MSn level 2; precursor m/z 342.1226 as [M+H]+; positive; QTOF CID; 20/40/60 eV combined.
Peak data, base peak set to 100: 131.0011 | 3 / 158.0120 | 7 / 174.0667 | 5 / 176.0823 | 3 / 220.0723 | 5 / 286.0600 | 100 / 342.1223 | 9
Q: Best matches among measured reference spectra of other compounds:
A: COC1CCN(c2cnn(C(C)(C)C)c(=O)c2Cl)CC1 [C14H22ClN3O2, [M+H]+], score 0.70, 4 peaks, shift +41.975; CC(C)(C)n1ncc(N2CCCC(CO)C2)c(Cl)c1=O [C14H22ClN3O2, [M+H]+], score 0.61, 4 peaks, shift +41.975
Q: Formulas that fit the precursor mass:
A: C16H15F4N3O (+0.6 ppm), C15H20ClN3O4 (+3.2 ppm), C15H17F2N3O4 (-9.9 ppm); 64 CHNOPSFCl formulas within 10 ppm
Q: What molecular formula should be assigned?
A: C15H20ClN3O4
Q: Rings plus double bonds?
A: 7
Q: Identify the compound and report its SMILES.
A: CC(C)(C)OC(=O)C12COCC1CN(c1cn[nH]c(=O)c1Cl)C2
